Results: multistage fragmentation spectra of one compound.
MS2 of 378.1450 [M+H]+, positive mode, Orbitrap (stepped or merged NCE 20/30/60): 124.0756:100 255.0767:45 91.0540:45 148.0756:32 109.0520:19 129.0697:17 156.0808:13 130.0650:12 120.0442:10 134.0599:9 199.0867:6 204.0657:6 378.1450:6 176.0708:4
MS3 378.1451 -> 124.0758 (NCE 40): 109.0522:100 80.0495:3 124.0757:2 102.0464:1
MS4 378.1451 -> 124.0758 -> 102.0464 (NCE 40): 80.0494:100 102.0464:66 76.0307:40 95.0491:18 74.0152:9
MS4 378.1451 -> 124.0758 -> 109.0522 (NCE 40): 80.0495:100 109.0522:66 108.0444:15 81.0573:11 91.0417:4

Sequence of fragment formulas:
C21H20N3O4+ -(C14H10N2O3)-> C7H10NO+ -(CH3)-> C6H7NO+
Formula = C21H19N3O4
Class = Organic acids and derivatives > Carboxylic acids and derivatives > Amino acids, peptides, and analogues
Smiles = CN1C(=O)C(NC(=O)c2cc(Cc3ccccc3)on2)COc2ccccc21
